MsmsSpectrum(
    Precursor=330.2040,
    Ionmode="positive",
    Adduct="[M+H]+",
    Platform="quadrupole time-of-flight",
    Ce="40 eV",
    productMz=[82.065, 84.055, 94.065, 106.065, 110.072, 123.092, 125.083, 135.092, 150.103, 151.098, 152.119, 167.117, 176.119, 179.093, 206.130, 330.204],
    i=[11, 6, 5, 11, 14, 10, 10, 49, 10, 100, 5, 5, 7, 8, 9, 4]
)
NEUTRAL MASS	329.1964
PRECURSOR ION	C16H24N7O+
FRAGMENTS	151.098 C7H11N4+, 150.103 C8H12N3+, 135.092 C8H11N2+, 125.083 C5H9N4+, 123.092 C7H11N2+, 110.072 C5H8N3+, 106.065 C7H8N+, 82.065 C5H8N+
FORMULA	C16H23N7O
RDBE	9
GROUPS	amide; tertiary amine; aniline nitrogen; pyridine
SMILES	Cc1nnc2n1CC(C(=O)NCc1cccc(N(C)C)n1)N(C)C2
